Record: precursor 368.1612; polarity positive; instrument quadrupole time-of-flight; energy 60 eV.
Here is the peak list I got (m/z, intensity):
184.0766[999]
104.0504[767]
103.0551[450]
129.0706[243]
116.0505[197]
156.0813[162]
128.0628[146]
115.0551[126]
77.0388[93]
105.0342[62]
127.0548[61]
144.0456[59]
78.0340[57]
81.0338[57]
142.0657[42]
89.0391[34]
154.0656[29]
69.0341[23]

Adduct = [M+H]+
Neutral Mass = 367.1532
Precursor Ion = C20H22N3O4+
Fragments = 184.0766 C12H10NO+; 116.0505 C8H6N+; 104.0504 C7H6N+
Diagnostic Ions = 77.0388 = phenyl
Formula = C20H21N3O4
Rdbe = 12
Groups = amide; imide; benzene ring
Smiles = CC(C)N1C(=O)CC(NC(=O)c2nc(-c3ccccc3)oc2C2CC2)C1=O
